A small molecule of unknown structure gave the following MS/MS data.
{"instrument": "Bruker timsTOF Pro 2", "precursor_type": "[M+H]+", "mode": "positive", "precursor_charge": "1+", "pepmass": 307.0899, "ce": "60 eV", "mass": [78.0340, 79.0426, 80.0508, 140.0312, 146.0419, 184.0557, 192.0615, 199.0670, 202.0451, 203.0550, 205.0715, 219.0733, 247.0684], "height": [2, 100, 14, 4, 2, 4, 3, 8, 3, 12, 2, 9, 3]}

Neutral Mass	306.0816
Precursor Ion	C15H13F2N2O3+
Fragments	247.0684 C13H9F2N2O+; 219.0733 C12H9F2N2+; 199.0670 C12H8FN2+; 140.0312 C7H4F2N+
Formula	C15H12F2N2O3
Rdbe	10
Groups	ester; amide; methoxy; benzene ring; pyridine; aryl fluoride
Smiles	COC(=O)C(NC(=O)c1ccncc1)c1cc(F)ccc1F
